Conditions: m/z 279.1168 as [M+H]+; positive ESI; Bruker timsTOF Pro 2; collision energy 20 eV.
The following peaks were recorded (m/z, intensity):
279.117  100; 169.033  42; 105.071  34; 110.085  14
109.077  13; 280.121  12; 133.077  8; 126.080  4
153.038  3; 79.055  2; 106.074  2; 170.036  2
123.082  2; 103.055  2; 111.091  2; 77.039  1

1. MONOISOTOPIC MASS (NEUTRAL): 278.1089
2. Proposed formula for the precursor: C14H19N2O2S+
3. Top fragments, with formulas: 169.033 C8H9O2S+, 153.038 C8H9OS+, 110.085 C6H10N2+, 109.077 C6H9N2+, 105.071 C8H9+
4. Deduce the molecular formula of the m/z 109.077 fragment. C6H9N2+
5. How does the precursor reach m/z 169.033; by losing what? C6H10N2
6. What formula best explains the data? C14H18N2O2S
7. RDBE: 7
8. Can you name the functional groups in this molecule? benzene ring, imidazole
9. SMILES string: CCc1ccc(S(=O)(=O)n2cc(C)nc2CC)cc1
